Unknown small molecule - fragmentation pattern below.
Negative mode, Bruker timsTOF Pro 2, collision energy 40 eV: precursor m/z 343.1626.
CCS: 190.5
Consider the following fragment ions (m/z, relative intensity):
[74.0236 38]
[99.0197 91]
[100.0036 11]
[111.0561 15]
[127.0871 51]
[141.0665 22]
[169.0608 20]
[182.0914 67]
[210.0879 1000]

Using [M+HCOO]-, the arithmetic 343.1626 - 44.9982 gives 298.1644 Da for M.
Of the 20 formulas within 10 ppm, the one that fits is C13H22N4O4 (+1.0 ppm, RDBE 5).
My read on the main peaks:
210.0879 C9H12N3O3-, loss of C5H11NO3
127.0871 C6H11N2O-, loss of C8H12N2O5
99.0197 C3H3N2O2-, loss of C11H20N2O4
Bond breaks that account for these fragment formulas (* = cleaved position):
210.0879 *C(=O)CNC(=O)NC1CCC(=O)NC1C
127.0871 *NC1CCC(=O)NC1C
99.0197 *NC(=O)NCC(*)=O
Best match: CC1NC(=O)CCC1NC(=O)NCC(=O)N1CCOCC1 [C13H22N4O4]
